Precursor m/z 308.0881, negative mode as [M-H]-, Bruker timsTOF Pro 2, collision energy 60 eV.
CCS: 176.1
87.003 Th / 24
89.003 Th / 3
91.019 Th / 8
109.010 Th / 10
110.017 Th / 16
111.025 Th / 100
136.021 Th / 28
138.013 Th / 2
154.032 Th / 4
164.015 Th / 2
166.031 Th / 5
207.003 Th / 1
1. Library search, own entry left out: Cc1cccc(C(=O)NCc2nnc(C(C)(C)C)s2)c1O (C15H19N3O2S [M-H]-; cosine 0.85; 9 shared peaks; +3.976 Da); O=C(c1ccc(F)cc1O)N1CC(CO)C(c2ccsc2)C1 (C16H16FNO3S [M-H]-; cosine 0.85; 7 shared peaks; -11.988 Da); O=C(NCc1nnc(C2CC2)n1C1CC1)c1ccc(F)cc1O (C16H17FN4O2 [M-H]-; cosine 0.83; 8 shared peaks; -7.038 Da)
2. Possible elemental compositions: C14H16FN3O2S (+2.1 ppm), C11H20NO7P (-7.6 ppm), C9H14F3N7S (-9.6 ppm); 46 CHNOPSFCl formulas within 10 ppm
3. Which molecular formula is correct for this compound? C14H16FN3O2S
4. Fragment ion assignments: 136.021 C7H3FNO-; 111.025 C6H4FO-; 87.003 C2H3N2S-
5. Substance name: N-[(5-tert-butyl-1,3,4-thiadiazol-2-yl)methyl]-5-fluoro-2-hydroxybenzamide
6. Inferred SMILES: CC(C)(C)c1nnc(CNC(=O)c2cc(F)ccc2O)s1
